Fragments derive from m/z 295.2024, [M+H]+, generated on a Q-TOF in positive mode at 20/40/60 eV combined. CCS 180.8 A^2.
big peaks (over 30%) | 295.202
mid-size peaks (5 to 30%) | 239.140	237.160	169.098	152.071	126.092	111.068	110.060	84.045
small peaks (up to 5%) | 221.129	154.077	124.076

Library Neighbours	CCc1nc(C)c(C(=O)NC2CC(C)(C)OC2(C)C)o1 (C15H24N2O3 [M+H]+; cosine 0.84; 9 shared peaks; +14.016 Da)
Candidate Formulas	C16H26N2O3 (+2.7 ppm), C14H28F2N2S (+3.4 ppm), C15H31ClO3 (-3.6 ppm), C11H27ClN6O (+5.6 ppm), C11H24F2N6O (-9.7 ppm); 14 CHNOPSFCl formulas within 10 ppm
Formula	C16H26N2O3
Fragments	239.140 C12H19N2O3+; 169.098 C8H13N2O2+; 126.092 C7H12NO+; 111.068 C6H9NO+; 110.060 C6H8NO+
Smiles	Cc1nc(C(C)C)oc1C(=O)NC1CC(C)(C)OC1(C)C
